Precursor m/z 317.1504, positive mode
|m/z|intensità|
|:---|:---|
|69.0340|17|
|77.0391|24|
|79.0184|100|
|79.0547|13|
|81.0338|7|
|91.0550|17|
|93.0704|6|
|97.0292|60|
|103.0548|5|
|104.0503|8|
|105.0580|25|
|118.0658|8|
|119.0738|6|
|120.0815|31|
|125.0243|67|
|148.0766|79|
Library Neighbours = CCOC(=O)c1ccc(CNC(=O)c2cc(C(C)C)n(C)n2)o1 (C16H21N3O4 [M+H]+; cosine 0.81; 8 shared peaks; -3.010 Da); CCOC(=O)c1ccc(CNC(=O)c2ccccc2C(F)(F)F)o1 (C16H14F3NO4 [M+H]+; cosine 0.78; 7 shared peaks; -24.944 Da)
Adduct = [M+H]+
Neutral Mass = 316.1423
Candidate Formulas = C10H26ClN4O3P (+0.1 ppm), C11H26Cl2N4O2 (-0.5 ppm), C17H20N2O4 (+2.6 ppm), C12H26FO6P (-6.3 ppm); 45 CHNOPSFCl formulas within 10 ppm
Formula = C17H20N2O4
Smiles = CCOC(=O)c1ccc(CNC(=O)c2ccc(N(C)C)cc2)o1
Instrument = Bruker timsTOF Pro 2
Collision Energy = 60 eV
Ccs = 181.4
